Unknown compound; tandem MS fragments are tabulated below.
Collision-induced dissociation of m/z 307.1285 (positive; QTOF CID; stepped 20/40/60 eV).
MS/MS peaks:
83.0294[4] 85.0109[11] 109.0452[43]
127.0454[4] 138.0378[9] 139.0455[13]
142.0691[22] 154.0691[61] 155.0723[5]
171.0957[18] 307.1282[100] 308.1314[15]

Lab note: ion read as [M+H]+, so M = 307.1285 - 1.0073 = 306.1212 Da.
formula_candidates=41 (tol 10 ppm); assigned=C16H19FN2OS; error=+3.3 ppm; rdbe=8
Observed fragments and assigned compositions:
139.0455 C7H9NS+, loss of C9H11FNO
127.0454 C6H9NS+, loss of C10H11FNO
109.0452 C7H6F+, loss of C9H14N2OS; fluorobenzyl
Which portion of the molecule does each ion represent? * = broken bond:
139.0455 *Cc1csc(C(C)C)n1
127.0454 *c1csc(C(C)C)n1
109.0452 *Cc1ccc(F)cc1
These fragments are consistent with 2-(4-fluorophenyl)-N-{2-[2-(propan-2-yl)-1,3-thiazol-4-yl]ethyl}acetamide, C16H19FN2OS (CC(C)c1nc(CCNC(=O)Cc2ccc(F)cc2)cs1).
